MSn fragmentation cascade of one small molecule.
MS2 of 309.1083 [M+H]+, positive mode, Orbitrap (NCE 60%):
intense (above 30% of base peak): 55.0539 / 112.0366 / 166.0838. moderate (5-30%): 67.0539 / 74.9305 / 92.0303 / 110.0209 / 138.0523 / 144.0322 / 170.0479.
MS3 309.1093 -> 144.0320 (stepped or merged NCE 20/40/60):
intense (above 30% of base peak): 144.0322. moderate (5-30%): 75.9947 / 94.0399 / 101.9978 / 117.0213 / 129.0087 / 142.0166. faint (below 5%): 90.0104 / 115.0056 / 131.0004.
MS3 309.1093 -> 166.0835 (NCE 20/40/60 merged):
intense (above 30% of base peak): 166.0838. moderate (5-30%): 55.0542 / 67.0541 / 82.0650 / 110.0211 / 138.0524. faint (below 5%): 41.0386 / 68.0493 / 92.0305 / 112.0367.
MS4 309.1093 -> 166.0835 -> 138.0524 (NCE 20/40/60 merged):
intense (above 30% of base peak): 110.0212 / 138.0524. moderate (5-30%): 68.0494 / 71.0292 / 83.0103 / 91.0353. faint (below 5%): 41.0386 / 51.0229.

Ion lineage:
C12H17ClF3N4+ -(C7H10F3N)-> C5H7ClN3+
C12H17ClF3N4+ -(C5H6ClN3)-> C7H11F3N+ -(C2H4)-> C5H7F3N+
{"formula": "C12H16ClF3N4", "smiles": "CN(c1ncc(Cl)cn1)C1CCN(CC(F)(F)F)CC1"}
